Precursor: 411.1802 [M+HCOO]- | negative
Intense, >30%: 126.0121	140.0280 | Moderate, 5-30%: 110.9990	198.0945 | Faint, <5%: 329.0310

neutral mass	366.1823
formula	C18H27ClN4O2
fragments	140.0280 C7H7ClN-; 126.0121 C6H5ClN-; 110.9990 C6H4Cl-
smiles	CC(CNC(=O)NC1CCN(c2ccc(Cl)cc2)C1)N1CCOCC1
instrument	Bruker timsTOF Pro 2
collision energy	60 eV
ccs	205.7
